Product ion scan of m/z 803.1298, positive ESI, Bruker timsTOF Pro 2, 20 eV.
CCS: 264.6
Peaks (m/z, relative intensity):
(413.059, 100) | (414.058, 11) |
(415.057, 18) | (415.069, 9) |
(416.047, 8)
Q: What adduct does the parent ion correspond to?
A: [2M+Na]+
Q: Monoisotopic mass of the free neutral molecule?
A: 390.0695
Q: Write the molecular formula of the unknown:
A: C18H13ClF2N4O2
